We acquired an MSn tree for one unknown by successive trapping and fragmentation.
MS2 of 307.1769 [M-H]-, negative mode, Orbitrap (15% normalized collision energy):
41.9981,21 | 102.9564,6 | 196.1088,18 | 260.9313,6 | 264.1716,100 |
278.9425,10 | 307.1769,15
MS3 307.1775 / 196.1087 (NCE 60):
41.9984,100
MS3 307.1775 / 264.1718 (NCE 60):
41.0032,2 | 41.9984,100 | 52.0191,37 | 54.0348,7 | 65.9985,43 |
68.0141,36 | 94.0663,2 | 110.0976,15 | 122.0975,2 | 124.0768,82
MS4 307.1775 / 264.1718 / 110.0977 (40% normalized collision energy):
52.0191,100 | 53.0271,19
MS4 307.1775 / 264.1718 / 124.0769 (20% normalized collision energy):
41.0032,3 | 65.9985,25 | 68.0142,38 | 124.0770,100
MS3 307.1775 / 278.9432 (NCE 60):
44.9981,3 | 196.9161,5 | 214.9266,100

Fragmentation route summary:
C15H23N4O3-, minus C6H9NO gives C9H14N3O2-
C15H23N4O3-, minus CHNO gives C14H22N3O2-, minus C7H12N2O gives C7H10NO-
Formula	C15H24N4O3
Smiles	CC(C)(C)n1cc(CNC(=O)NCC2CCC2)c(=O)[nH]c1=O
